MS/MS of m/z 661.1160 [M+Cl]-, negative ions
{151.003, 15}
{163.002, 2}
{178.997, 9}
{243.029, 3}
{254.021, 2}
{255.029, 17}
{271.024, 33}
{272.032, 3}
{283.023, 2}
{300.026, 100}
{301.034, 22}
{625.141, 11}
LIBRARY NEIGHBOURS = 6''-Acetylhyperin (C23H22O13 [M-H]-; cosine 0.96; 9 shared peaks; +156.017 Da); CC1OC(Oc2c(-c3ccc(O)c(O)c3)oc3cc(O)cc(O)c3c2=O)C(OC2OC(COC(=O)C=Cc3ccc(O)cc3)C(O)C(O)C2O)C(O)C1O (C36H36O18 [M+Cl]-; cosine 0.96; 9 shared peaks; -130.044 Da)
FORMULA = C27H30O17
FRAGMENTS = 271.024 C14H7O6-; 151.003 C7H3O4-
CLASS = Phenylpropanoids and polyketides / Flavonoids
SMILES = c1(O)cc(O)cc2oc(-c3ccc(O)c(O)c3)c(OC3OC(COC4OC(CO)C(O)C(O)C4O)C(O)C(O)C3O)c(=O)c12
NAME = Quercetin 3-gentiobioside
REPORTED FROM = Vicia faba, Vachellia tortilis, Arnica viscosa, Arnica venosa, among others
INSTRUMENT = Orbitrap ID-X
COLLISION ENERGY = merged NCE 15/20/60
